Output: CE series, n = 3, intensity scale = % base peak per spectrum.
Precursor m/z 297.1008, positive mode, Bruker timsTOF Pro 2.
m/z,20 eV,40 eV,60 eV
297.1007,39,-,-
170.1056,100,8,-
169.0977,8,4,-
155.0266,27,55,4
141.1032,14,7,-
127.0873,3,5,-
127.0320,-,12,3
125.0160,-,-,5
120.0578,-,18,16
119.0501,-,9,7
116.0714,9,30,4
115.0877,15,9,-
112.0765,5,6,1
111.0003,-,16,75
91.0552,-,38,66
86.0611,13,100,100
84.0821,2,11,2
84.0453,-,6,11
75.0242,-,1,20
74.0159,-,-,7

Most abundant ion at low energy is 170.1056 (C8H14N2O2+); at high energy it is 86.0611 (C4H8NO+).
What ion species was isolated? [M+H]+. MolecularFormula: C14H17ClN2O3. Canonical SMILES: CNC(=O)C1CN(C(=O)C(C)Oc2ccccc2Cl)C1.
